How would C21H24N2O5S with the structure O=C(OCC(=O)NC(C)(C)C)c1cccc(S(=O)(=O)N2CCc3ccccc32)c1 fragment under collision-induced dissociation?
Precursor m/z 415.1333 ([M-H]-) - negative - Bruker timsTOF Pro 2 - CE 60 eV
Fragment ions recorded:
118.066: 100, 116.051: 18, 139.993: 11, 182.028: 6, 92.026: 5, 119.063: 2.
CCS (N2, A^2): 193.0
